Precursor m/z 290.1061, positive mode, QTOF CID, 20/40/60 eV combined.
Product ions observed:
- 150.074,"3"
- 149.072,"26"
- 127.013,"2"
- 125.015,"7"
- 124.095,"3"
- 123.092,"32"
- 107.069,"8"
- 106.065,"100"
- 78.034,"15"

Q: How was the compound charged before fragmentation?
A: [M+H]+
Q: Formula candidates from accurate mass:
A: C15H16ClN3O (+2.2 ppm), C14H16N3O2P (+2.8 ppm), C8H18F2N3O4P (-5.1 ppm); 36 CHNOPSFCl formulas within 10 ppm
Q: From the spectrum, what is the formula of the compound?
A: C15H16ClN3O
Q: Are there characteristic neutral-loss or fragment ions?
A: 125.015 = chlorobenzyl
Q: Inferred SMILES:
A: CC(NC(=O)NCc1ccc(Cl)cc1)c1ccccn1
